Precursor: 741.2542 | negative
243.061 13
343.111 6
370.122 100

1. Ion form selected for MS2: [2M-H]-
2. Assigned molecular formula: C19H21N3O3S
3. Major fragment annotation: 243.061 C13H11N2OS-
4. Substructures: amide; pyridine; thiophene
5. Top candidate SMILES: Cc1cc(-c2cc(C(=O)NCC3CCCO3)c3c(C)noc3n2)c(C)s1
6. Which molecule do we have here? 6-(2,5-dimethylthiophen-3-yl)-3-methyl-N-[(oxolan-2-yl)methyl]-[1,2]oxazolo[5,4-b]pyridine-4-carboxamide
7. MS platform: Bruker timsTOF Pro 2
8. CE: stepped 20/40/60 eV
9. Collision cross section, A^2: 260.1
